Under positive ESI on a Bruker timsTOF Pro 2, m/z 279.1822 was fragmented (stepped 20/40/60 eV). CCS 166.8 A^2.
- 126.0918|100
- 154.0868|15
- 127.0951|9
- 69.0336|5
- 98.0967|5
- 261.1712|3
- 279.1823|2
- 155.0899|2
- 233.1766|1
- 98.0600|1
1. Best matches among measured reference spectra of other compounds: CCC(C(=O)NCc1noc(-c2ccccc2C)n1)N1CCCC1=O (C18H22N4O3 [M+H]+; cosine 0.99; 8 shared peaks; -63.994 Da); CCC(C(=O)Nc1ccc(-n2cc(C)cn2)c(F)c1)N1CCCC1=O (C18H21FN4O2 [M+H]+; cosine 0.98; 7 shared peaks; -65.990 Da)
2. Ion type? [M+H]+
3. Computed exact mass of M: 278.1743
4. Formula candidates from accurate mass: C11H23FN4O3 (-1.8 ppm), C14H22N4O2 (+2.3 ppm), C14H30OS2 (+4.0 ppm); 8 CHNOPSFCl formulas within 10 ppm
5. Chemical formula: C14H22N4O2
6. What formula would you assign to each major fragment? 154.0868 C8H12NO2+; 126.0918 C7H12NO+; 69.0336 C4H5O+
7. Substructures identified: amide, lactam, pyrazole
8. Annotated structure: CCc1[nH]nc(NC(=O)C(CC)N2CCCC2=O)c1C
